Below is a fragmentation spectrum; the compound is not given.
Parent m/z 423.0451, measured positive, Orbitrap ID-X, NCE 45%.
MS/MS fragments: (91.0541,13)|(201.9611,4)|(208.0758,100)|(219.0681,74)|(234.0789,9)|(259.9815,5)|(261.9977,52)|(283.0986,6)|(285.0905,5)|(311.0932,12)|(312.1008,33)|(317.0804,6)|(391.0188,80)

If [M+H]+ is correct, the neutral compound is 423.0451 - 1.0073 = 422.0378 Da.
The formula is C20H15BrN4O2 (0.0 ppm, RDBE 15).
Reading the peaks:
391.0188 C19H12BrN4O+, loss of methanol (CH4O)
312.1008 C19H12N4O+, loss of CH4BrO
311.0932 C19H11N4O+, loss of CH5BrO
283.0986 C18H11N4+, loss of C2H5BrO2
91.0541 C7H7+, loss of C13H9BrN4O2
Cleavage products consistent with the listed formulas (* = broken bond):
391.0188 *C(=O)c1ccccc1Nc1c(-c2ccccc2)nc2cnc(Br)cn12
312.1008 *C(=O)c1ccccc1Nc1c(-c2ccccc2)nc2cnc(*)cn12
311.0932 *C(=O)c1ccccc1Nc1c(-c2ccccc2)nc2cnc(*)cn12
283.0986 *c1cn2c(Nc3ccccc3*)c(-c3ccccc3)nc2cn1
Identity: METHYL 2-({6-BROMO-2-PHENYLIMIDAZO[1,2-A]PYRAZIN-3-YL}AMINO)BENZOATE, C20H15BrN4O2, structure COC(=O)c1ccccc1Nc1c(-c2ccccc2)nc2cnc(Br)cn12.
